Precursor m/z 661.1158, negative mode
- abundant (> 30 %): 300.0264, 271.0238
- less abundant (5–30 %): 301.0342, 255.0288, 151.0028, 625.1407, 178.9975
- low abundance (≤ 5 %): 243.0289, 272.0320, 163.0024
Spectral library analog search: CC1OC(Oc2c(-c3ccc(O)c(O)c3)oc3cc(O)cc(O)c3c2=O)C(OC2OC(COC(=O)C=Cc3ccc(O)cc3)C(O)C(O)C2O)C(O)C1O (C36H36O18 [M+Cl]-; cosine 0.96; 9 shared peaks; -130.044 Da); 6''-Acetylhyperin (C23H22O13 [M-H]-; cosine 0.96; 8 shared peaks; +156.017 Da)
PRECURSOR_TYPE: [M+Cl]-
Proposed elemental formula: C27H30O17
Q: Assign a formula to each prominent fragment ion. 271.0238 C14H7O6-, 151.0028 C7H3O4-
Which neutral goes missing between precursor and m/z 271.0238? C13H23ClO11
Which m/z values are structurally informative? 151.0028 = flavonoid A-ring RDA ion (1,3A-)
Chemical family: Phenylpropanoids and polyketides > Flavonoids
In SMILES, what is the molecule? O=c1c(OC2OC(COC3OC(CO)C(O)C(O)C3O)C(O)C(O)C2O)c(-c2ccc(O)c(O)c2)oc2cc(O)cc(O)c12
Chemical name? Quercetin 3-gentiobioside
Isolated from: Vicia faba, Vachellia tortilis, Arnica viscosa and others
Instrument: Orbitrap ID-X, MSn scans merged into one pseudo-MS2
Which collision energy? merged NCE 15/20/40/60
